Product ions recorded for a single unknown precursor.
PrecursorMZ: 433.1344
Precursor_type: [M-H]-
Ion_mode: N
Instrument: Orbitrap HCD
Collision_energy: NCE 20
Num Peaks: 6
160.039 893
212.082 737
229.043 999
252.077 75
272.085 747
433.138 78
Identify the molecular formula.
C23H22N4O3S
Best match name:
N-PHENYL-6-({2-[2-(PHENYLFORMAMIDO)ACETAMIDO]ETHYL}SULFANYL)PYRIDINE-3-CARBOXAMIDE
Any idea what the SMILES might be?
O=C(CNC(=O)c1ccccc1)NCCSc1ccc(C(=O)Nc2ccccc2)cn1
